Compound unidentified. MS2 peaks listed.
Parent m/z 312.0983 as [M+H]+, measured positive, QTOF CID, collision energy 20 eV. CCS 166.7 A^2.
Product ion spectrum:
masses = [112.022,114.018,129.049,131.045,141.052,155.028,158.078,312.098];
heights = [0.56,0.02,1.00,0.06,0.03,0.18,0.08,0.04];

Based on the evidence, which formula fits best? C14H15F2N3OS. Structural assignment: Cc1nc(CNC(=O)NCCc2c(F)cccc2F)cs1. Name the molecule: 1-[2-(2,6-difluorophenyl)ethyl]-3-[(2-methyl-1,3-thiazol-4-yl)methyl]urea.
